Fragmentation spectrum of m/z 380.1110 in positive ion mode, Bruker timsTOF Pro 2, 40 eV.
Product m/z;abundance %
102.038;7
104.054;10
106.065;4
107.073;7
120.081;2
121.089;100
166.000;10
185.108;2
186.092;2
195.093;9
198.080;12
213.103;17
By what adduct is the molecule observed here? [M+H]+
Composition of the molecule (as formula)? C17H21N3O3S2
Q: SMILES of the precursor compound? Cc1cc(C)cc(NC(=O)c2cc(S(=O)(=O)N3CCSCC3)c[nH]2)c1
